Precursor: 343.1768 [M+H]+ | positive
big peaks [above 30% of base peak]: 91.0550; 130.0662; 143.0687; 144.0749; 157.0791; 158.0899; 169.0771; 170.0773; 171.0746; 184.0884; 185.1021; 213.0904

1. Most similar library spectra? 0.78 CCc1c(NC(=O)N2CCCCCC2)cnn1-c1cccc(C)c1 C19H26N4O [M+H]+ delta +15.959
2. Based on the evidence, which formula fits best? C18H22N4O3
3. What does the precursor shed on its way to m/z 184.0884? C7H13NO3
4. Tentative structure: CCc1c(NC(=O)NC2CC(C(=O)O)C2)cnn1-c1ccccc1C
5. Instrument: Bruker timsTOF Pro 2
6. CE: 60 eV
7. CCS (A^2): 189.3
